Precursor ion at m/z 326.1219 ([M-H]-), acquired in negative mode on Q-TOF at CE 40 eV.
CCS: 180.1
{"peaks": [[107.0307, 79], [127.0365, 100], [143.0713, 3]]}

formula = C16H19F2NO4
smiles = Cc1cc(F)c(C(=O)NCC(C(=O)O)C2CCOCC2)c(F)c1
name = 3-[(2,6-difluoro-4-methylphenyl)formamido]-2-(oxan-4-yl)propanoic acid
